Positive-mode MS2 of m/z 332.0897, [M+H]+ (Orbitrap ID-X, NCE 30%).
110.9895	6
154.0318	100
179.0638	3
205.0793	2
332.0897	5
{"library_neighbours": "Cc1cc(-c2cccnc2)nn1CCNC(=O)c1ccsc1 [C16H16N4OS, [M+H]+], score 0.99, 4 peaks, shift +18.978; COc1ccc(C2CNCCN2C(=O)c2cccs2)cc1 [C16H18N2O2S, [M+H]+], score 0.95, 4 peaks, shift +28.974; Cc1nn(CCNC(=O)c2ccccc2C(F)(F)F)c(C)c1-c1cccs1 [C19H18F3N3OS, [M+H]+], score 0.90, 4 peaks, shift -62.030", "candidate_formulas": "C9H14F4N5O2P (+0.9 ppm), C12H18Cl2F3N3 (-1.7 ppm), C16H9N7O2 (+2.0 ppm), C16H17N3OS2 (+3.4 ppm); 38 CHNOPSFCl formulas within 5 ppm", "formula": "C16H17N3OS2", "precursor_ion": "C16H18N3OS2+", "fragments": "179.0638 C9H11N2S+, 154.0318 C7H8NOS+, 110.9895 C5H3OS+", "groups": "amide, thiophene, pyrazole", "smiles": "Cc1nn(CCNC(=O)c2cccs2)c(C)c1-c1ccsc1"}
